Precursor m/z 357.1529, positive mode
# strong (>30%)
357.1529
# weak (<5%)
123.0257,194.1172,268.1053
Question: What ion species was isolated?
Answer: [M+H]+
Question: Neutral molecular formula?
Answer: C16H19F3N4O2
Question: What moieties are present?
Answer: lactam; piperidine; morpholine; pyrrolidine; pyrimidine; trifluoromethyl
Question: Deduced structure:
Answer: CN1CC2(CC3CCC(C2)N3c2nccc(C(F)(F)F)n2)OCC1=O
Question: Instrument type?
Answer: Orbitrap ID-X
Question: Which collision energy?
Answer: 15% (normalized)
